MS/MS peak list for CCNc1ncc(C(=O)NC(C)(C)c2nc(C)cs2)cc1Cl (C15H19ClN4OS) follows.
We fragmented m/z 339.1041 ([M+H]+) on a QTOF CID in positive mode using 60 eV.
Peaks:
# mass/charge	RelativeIntensity	Ion
68.0508	31	C4H6N+
72.9848	56
73.0116	186
76.0189	33	C5H2N+
92.0375	29	C5H4N2+
99.9956	410
100.0224	112	C4H6NS+
111.9952	109	C5H3ClN+
112.0220	104
119.0608	36	C7H7N2+
127.0063	642	C5H4ClN2+
129.0215	37	C5H6ClN2+
140.0534	999	C7H10NS+
155.0011	225	C6H4ClN2O+
155.0379	68
172.0275	66	C6H7ClN3O+
183.0326	356	C8H8ClN2O+
